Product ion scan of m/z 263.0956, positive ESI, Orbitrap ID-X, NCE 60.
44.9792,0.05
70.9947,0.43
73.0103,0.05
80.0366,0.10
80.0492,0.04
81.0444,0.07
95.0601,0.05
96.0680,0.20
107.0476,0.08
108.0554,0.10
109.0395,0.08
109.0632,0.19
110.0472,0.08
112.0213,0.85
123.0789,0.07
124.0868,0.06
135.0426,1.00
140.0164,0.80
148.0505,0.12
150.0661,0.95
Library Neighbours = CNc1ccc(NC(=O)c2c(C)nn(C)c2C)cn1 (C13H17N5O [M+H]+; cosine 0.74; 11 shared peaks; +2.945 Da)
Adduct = [M+H]+
Neutral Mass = 262.0888
Candidate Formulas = C10H16FN2O3P (+0.3 ppm), C12H14N4OS (-1.9 ppm), C9H12F2N4O3 (+2.2 ppm), C6H17Cl2FN6 (+2.8 ppm), C8H17ClF2N2O3 (-4.8 ppm); 14 CHNOPSFCl formulas within 5 ppm
Formula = C12H14N4OS
Groups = amide; pyridine; thiazole
Smiles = c1nc(NC)ccc1NC(=O)c1sc(C)nc1C
